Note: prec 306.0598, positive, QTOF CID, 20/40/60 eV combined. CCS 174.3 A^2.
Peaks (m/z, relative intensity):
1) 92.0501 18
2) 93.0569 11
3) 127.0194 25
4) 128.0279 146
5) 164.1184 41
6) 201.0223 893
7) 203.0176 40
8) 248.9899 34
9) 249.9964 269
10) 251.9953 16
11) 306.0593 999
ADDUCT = [M+Na]+
NEUTRAL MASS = 283.0701
FRAGMENTS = 249.9964 C9H9NNaO2S2+; 248.9899 C9H8NNaO2S2+; 201.0223 C9H8NNaOS+
FORMULA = C13H17NO2S2
RDBE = 6
SMILES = CCCCS(=O)Cc1nc(-c2ccsc2)oc1C
